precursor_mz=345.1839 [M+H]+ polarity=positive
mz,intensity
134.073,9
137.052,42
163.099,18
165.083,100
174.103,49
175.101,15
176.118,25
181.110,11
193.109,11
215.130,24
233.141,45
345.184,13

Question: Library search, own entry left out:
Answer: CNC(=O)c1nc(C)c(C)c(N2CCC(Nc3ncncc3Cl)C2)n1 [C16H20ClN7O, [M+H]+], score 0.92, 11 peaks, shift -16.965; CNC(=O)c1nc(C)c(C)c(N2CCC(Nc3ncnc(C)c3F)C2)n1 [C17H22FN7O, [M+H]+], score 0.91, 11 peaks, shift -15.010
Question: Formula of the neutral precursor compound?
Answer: C17H21FN6O
Question: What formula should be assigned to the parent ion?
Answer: C17H22FN6O+
Question: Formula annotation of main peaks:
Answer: 233.141 C12H17N4O+, 165.083 C9H10FN2+, 137.052 C7H6FN2+
Question: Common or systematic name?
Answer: 4-[(3R)-3-[(3-fluoropyridin-2-yl)amino]pyrrolidin-1-yl]-N,5,6-trimethylpyrimidine-2-carboxamide
Question: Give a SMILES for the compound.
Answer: CNC(=O)c1nc(C)c(C)c(N2CCC(Nc3ncccc3F)C2)n1
Question: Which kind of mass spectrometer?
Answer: Bruker timsTOF Pro 2
Question: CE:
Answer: 40 eV
Question: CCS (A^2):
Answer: 185.0
